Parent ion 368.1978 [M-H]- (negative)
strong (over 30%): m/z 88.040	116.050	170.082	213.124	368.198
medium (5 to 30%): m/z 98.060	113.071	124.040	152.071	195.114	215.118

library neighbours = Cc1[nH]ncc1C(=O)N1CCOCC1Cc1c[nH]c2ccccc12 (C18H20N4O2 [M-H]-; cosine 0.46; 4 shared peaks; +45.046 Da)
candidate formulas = C21H27N3O3 (-0.4 ppm), C16H30F3N3OS (-3.0 ppm), C21H30ClF2N (+4.3 ppm), C19H32NO4P (-4.9 ppm); 22 CHNOPSFCl formulas within 5 ppm
formula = C21H27N3O3
fragments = 215.118 C13H15N2O-; 213.124 C10H17N2O3-; 170.082 C8H12NO3-; 116.050 C8H6N-; 88.040 C3H6NO2-
groups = amide, benzene ring, indole, morpholine
smiles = CC(NC(=O)C1CCC1)C(=O)N1CCOCC1Cc1c[nH]c2ccccc12
instrument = Orbitrap ID-X
collision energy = merged NCE 20/30/60
